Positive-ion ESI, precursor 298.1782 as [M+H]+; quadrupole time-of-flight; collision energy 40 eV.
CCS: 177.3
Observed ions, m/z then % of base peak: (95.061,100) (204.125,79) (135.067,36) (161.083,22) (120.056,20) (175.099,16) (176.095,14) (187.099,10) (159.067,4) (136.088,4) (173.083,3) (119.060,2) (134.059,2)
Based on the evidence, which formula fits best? C15H19N7. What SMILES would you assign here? Cc1n[nH]cc1CN1CCC(Nc2ccc3nccn3n2)C1.
